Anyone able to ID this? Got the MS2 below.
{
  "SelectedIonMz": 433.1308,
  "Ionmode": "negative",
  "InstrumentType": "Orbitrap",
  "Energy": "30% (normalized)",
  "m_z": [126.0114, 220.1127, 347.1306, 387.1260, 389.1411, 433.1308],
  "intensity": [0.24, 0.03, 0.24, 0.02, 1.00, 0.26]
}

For [M-H]- the neutral molecule weighs 433.1308 + 1.0073 = 434.1381.
Formula: C25H23ClN2O3, -3.8 ppm, RDBE 15 (one of 119 candidates at 5 ppm).
Reading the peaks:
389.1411 C24H22ClN2O-, loss of carbon dioxide (CO2)
347.1306 C22H20ClN2-, loss of C3H2O3
220.1127 C16H14N-, loss of C9H8ClNO3
126.0114 C6H5ClN-, loss of C19H17NO3
Fragments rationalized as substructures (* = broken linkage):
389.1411 *c1ccc(-c2ccc3c(c2)C(Nc2ccc(Cl)cc2)CC(C)N3C(C)=O)cc1
347.1306 *c1ccc(-c2ccc3c(c2)C(Nc2ccc(Cl)cc2)CC(C)N3*)cc1
126.0114 *Nc1ccc(Cl)cc1
The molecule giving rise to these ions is CC(=O)N1c2ccc(-c3ccc(C(=O)O)cc3)cc2C(Nc2ccc(Cl)cc2)CC1C (C25H23ClN2O3).
